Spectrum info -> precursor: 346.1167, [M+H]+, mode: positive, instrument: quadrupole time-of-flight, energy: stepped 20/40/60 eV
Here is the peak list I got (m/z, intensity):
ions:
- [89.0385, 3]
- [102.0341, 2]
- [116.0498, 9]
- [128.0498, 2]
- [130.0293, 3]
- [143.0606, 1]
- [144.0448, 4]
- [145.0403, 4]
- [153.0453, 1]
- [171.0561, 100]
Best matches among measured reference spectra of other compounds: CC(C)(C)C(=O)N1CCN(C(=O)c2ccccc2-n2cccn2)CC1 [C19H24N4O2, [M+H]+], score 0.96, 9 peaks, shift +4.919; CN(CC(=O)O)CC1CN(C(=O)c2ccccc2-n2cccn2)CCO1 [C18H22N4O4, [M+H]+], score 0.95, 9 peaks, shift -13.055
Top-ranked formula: C18H14F3N3O
functional_groups: amide; benzene ring; pyrazole; trifluoromethyl
Name: 2-(1H-pyrazol-1-yl)-N-{[3-(trifluoromethyl)phenyl]methyl}benzamide
Structural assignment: O=C(NCc1cccc(C(F)(F)F)c1)c1ccccc1-n1cccn1
